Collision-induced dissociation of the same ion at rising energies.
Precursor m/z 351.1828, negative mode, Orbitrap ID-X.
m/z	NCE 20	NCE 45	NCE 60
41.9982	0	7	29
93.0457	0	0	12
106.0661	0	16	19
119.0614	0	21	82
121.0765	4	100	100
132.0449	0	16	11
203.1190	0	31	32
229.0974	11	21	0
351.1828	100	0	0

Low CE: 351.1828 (C20H23N4O2-) most intense. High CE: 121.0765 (C7H9N2-) most intense.
ADDUCT	[M-H]-
FORMULA	C20H24N4O2
SMILES	Cc1ccc(C(=O)NCC2CC2)cc1NC(=O)c1cnn2c1CCCC2
